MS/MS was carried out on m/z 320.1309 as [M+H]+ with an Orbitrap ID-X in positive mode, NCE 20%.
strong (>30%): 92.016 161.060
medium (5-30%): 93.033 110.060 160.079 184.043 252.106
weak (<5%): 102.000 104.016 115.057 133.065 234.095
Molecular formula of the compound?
C17H21NO3S
functional_groups:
amide; thioether; furan
Enter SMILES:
c1coc(C(CNC(=O)CSC2CCCC2)c2ccco2)c1
